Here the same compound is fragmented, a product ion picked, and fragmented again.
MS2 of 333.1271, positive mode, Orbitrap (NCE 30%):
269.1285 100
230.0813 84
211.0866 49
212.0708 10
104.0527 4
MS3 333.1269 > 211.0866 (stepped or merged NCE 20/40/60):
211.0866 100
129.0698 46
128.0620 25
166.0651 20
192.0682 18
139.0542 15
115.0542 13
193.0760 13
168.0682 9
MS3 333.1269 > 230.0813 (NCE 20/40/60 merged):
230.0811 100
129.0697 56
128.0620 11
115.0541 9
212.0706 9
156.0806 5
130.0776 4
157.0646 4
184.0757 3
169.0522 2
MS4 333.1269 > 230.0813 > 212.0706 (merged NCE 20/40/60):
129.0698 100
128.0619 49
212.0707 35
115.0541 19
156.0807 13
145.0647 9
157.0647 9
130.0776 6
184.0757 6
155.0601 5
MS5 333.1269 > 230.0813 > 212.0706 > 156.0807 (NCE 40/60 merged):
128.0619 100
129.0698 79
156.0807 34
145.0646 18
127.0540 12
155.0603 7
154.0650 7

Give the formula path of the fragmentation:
C17H21N2O3S+ -(C4H10O2S)-> C13H11N2O+
How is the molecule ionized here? [M+H]+. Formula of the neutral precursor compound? C17H20N2O3S. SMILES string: Cc1[nH]c(=O)c(C(=O)NC(C)C[S+](C)[O-])cc1-c1ccccc1.
